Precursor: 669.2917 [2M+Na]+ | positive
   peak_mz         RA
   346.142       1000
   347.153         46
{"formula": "C20H21NO3", "precursor_ion": "C40H42N2NaO6+", "fragments": "346.142 C20H21NNaO3+", "instrument": "Bruker timsTOF Pro 2", "collision_energy": "40 eV", "ccs": "243.4"}
